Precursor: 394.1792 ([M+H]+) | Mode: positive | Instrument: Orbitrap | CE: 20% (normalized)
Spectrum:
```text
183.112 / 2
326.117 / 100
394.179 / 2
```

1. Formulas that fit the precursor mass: C19H27N3O4S (-0.8 ppm), C10H29FN7O4PS (-1.1 ppm), C12H24FN9O3S (+3.2 ppm), C11H26ClF2N7O4 (+4.2 ppm); 53 CHNOPSFCl formulas within 5 ppm
2. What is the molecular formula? C19H27N3O4S
3. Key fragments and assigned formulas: 326.117 C14H20N3O4S+
4. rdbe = 8
5. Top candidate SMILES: CC12CN(C(=O)COC3CCCC3)CC1CN(S(=O)(=O)c1cccnc1)C2
